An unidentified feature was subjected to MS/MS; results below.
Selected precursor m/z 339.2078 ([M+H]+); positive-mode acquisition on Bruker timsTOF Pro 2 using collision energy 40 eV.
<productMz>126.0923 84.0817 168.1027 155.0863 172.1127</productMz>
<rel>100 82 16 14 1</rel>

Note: [M+H]+ assumed; M = 339.2078 - 1.0073 = 338.2005 Da.
Mass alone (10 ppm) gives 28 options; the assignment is C21H26N2O2, error +3.2 ppm, RDBE 10.
Sub-formulas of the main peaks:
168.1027 C9H14NO2+, loss of C12H13N
155.0863 C12H11+, loss of C9H16N2O2
126.0923 C7H12NO+, loss of C14H15NO
84.0817 C5H10N+, loss of C16H17NO2; tetrahydropyridinium (piperidine type)
Fragment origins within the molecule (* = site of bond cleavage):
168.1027 *C(=O)CC1CCCCN1C(C)=O
155.0863 *CCc1cccc2ccccc12
126.0923 *C1CCCCN1C(C)=O
84.0817 *C1CCCCN1*
All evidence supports C21H26N2O2 with the connectivity CC(=O)N1CCCCC1CC(=O)NCCc1cccc2ccccc12.
